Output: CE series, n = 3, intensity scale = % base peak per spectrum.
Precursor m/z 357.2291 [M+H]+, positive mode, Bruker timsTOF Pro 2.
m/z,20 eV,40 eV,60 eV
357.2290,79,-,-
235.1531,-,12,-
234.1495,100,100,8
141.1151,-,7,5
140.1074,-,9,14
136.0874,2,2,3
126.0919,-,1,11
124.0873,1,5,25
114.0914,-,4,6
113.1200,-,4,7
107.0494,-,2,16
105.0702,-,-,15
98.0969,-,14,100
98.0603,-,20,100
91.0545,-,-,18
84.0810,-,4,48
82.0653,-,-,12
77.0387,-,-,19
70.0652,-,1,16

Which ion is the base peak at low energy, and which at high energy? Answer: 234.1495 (C14H20NO2+) and 98.0603 (C5H8NO+), respectively.
- Peak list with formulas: 234.1495 C14H20NO2+, 140.1074 C8H14NO+, 126.0919 C7H12NO+, 124.0873 C6H10N3+, 107.0494 C7H7O+, 105.0702 C8H9+, 98.0969 C6H12N+, 98.0603 C5H8NO+
- Give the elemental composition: C20H28N4O2
- Suggested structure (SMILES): Cn1c(CN2CC(COc3ccccc3)OC(C)(C)C2)nnc1C1CC1
- Name: 4-[(5-cyclopropyl-4-methyl-4H-1,2,4-triazol-3-yl)methyl]-2,2-dimethyl-6-(phenoxymethyl)morpholine
